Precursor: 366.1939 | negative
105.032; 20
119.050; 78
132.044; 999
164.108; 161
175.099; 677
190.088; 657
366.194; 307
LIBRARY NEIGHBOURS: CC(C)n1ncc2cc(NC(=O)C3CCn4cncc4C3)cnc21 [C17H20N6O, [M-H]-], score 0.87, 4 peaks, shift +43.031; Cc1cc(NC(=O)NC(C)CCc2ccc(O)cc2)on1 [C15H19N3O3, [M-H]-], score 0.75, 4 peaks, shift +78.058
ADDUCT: [M-H]-
NEUTRAL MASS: 367.2008
FORMULA: C20H25N5O2
FRAGMENTS: 190.088 C11H12NO2-, 175.099 C9H11N4-, 164.108 C10H14NO-, 119.050 C8H7O-
SMILES: CC(CCc1ccc(O)cc1)NC(=O)Nc1cnc2c(cnn2C(C)C)c1
INSTRUMENT: Bruker timsTOF Pro 2
COLLISION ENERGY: stepped 20/40/60 eV
CCS: 196.2
